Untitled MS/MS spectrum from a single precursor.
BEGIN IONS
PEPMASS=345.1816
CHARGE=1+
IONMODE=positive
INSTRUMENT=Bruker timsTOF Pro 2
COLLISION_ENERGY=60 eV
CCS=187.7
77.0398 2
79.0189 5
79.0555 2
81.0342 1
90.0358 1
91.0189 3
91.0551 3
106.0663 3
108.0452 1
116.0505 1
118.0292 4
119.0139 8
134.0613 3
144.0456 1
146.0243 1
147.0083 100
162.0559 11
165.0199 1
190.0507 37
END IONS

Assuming [M+H]+, what neutral mass results? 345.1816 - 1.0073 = 344.1743 Da.
Mass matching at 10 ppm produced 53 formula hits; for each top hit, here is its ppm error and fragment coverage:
C19H24N2O4 +2.1 ppm, 100%
C13H25N6O3P +5.1 ppm, 99%
C12H21FN8O3 +6.6 ppm, 98%
Tied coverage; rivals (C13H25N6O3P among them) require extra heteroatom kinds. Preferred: C19H24N2O4, +2.1 ppm, RDBE 9.
Identify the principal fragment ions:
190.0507 C10H8NO3+, loss of C9H17NO
162.0559 C9H8NO2+, loss of C10H17NO2
147.0083 C8H3O3+, loss of C11H22N2O
134.0613 C8H8NO+, loss of C11H17NO3
119.0139 C7H3O2+, loss of C12H22N2O2
118.0292 C7H4NO+, loss of C12H21NO3
106.0663 C7H8N+, loss of C12H17NO4
91.0189 C6H3O+, loss of C13H22N2O3
79.0189 C5H3O+, loss of C14H22N2O3
Give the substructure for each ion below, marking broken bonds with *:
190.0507 *C(=O)c1ccc2c(c1)C(=O)NCCO2
162.0559 *c1ccc2c(c1)C(=O)NCCO2
Answer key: 7-{3-oxa-9-azaspiro[5.5]undecane-9-carbonyl}-2,3,4,5-tetrahydro-1,4-benzoxazepin-5-one (C19H24N2O4); SMILES O=C1NCCOc2ccc(C(=O)N3CCC4(CCOCC4)CC3)cc21
